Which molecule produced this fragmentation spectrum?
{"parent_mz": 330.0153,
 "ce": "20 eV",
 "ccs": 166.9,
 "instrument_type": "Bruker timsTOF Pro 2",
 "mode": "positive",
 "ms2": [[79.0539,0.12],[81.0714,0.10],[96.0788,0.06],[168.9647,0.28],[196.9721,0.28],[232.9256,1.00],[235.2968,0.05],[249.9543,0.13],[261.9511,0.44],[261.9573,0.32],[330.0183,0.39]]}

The [M+H-H2O]+ assignment implies a neutral mass of 330.0153 + 17.0033 = 347.0186 Da.
The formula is C13H18BrNO3S (-1.4 ppm, RDBE 5).
Assign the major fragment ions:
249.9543 C7H9BrNO2S+, loss of C6H8
232.9256 C7H6BrO2S+, loss of C6H11N
168.9647 C7H6Br+, loss of C6H11NO2S
81.0714 C6H9+, loss of C7H8BrNO2S
79.0539 C6H7+, loss of C7H10BrNO2S
Identification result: 2-bromo-N-[(2-hydroxycyclopentyl)methyl]-5-methylbenzene-1-sulfonamide (C13H18BrNO3S) with SMILES Cc1ccc(Br)c(S(=O)(=O)NCC2CCCC2O)c1.
Other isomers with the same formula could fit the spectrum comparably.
